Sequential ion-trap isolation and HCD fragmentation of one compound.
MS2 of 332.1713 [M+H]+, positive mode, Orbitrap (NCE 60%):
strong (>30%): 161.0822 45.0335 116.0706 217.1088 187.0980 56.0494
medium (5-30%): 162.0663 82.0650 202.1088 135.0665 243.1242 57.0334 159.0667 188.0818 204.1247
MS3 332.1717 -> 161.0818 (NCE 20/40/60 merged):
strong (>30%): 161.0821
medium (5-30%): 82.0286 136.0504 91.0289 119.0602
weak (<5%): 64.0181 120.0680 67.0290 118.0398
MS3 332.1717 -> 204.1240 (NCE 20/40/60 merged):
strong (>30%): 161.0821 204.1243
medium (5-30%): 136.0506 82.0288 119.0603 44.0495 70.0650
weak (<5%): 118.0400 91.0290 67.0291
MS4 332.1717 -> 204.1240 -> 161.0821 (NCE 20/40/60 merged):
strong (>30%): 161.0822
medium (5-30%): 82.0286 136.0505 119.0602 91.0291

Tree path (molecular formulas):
C16H22N5O3+ -(C8H13NO3)-> C8H9N4+
C16H22N5O3+ -(C6H8O3)-> C10H14N5+ -(C2H5N)-> C8H9N4+
- Which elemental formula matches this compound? C16H21N5O3
- Translate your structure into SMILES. CCc1nc(-c2ccc(N3CCN(C(=O)COC)CC3)nc2)no1
